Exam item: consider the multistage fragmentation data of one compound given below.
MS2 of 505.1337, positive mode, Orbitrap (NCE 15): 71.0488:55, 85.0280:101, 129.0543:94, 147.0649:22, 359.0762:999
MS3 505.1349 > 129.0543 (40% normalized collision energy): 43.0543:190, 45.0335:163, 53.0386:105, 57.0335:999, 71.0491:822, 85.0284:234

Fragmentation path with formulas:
C24H25O12+ -(C18H16O9)-> C6H9O3+
ADDUCT: [M+H]+
FORMULA: C24H24O12
SMILES: COc1cc(O)c2c(=O)c(OC3OC(C)C(O)C(O)C3O)c(-c3ccc(O)cc3)oc2c1OC(C)=O
